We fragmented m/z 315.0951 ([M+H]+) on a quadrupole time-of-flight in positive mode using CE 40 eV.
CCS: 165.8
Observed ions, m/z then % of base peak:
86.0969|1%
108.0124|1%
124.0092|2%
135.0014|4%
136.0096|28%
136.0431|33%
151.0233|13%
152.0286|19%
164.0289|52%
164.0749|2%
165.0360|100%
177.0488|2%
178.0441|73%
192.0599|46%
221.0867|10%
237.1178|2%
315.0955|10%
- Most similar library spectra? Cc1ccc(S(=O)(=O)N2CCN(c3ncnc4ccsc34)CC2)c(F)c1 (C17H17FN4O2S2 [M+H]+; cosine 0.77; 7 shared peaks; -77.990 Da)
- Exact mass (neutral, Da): 314.0871
- What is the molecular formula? C12H18N4O2S2
- Any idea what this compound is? N-ethyl-N-[3-({thieno[2,3-d]pyrimidin-4-yl}amino)propyl]methanesulfonamide
- Translate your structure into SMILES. CCN(CCCNc1ncnc2sccc12)S(C)(=O)=O
